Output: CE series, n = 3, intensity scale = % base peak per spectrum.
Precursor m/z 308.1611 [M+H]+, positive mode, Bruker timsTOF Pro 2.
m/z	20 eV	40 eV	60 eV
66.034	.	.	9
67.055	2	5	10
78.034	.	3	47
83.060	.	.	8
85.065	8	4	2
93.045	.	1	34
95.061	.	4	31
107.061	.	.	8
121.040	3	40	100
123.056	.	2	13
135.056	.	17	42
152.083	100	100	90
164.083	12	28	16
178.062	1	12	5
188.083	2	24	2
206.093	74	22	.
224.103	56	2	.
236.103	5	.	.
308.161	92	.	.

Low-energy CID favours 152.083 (C7H10N3O+), whereas high-energy CID favours 121.040 (C6H5N2O+).
{"fragments": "224.103 C10H14N3O3+, 206.093 C10H12N3O2+, 188.083 C10H10N3O+, 178.062 C8H8N3O2+, 164.083 C8H10N3O+, 152.083 C7H10N3O+, 135.056 C7H7N2O+, 123.056 C6H7N2O+", "formula": "C15H21N3O4", "smiles": "CNC(=O)c1ccc(NC(=O)CCOC2CCOCC2)nc1"}
